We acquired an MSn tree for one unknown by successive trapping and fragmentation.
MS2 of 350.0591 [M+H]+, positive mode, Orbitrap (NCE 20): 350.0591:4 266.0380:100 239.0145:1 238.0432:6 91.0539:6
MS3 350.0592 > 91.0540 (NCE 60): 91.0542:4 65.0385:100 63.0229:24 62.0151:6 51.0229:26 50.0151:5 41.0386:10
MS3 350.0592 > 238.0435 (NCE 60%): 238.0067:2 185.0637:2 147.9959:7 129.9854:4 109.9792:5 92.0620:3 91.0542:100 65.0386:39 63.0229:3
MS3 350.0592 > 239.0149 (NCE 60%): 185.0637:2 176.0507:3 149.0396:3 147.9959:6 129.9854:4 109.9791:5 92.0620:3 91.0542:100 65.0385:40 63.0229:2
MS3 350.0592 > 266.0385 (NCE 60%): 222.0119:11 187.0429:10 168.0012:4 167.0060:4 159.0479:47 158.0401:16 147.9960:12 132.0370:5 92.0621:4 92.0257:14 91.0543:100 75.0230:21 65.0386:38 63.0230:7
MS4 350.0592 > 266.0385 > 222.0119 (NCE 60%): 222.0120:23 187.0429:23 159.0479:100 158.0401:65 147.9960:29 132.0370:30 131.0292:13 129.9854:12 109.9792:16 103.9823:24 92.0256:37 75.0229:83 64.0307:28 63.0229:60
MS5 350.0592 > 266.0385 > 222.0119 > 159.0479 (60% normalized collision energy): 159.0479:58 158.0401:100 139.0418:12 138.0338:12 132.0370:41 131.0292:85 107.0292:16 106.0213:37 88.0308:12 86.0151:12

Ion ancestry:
C17H14ClFNO4+ -(C10H7ClFNO4)-> C7H7+
C17H14ClFNO4+ -(C5H4O3)-> C12H10ClFNO+
C17H14ClFNO4+ -(C3H10ClNO)-> C14H4FO3+
C17H14ClFNO4+ -(C4H4O2)-> C13H10ClFNO2+ -(C2H4O)-> C11H6ClFNO+ -(CClO)-> C10H6FN+
1. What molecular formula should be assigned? C17H13ClFNO4
2. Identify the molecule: Clodinafop-Propargyl
3. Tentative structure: C#CCOC(=O)C(C)Oc1ccc(Oc2ncc(Cl)cc2F)cc1
